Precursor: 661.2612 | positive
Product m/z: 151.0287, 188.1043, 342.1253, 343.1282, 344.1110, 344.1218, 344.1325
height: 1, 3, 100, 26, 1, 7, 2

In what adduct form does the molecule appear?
[2M+Na]+
Assigned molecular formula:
C16H21N3O2S
What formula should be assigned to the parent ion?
C32H42N6NaO4S2+
Write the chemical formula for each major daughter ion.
188.1043 C10H15NNaO+
Translate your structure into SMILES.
C(CNC(=O)NC(C)c1nccs1)Oc1cc(C)cc(C)c1
Instrument:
Bruker timsTOF Pro 2
Which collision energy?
40 eV
Collision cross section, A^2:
249.0
